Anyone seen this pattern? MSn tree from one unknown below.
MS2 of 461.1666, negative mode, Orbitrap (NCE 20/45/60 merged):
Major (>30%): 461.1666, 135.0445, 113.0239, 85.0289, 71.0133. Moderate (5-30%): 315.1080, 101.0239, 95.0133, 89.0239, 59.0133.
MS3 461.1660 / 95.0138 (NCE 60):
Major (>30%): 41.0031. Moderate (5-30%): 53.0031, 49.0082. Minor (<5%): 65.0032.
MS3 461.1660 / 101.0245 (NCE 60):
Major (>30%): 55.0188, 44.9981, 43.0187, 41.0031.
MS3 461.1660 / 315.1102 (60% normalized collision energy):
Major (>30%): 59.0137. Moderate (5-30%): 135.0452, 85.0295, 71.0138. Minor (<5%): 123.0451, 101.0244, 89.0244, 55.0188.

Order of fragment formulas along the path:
C20H29O12-, minus C15H26O10 gives C5H3O2-
C20H29O12-, minus C16H24O9 gives C4H5O3-
C20H29O12-, minus C6H10O4 gives C14H19O8-
- Which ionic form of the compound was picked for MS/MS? [M-H]-
- What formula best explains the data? C20H30O12
- SMILES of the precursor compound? CC1OC(OC2C(O)C(CO)OC(OCCc3ccc(O)c(O)c3)C2O)C(O)C(O)C1O
- Library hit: Verbasoside
- Taxa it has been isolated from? Rehmannia glutinosa, Barleria strigosa, among others
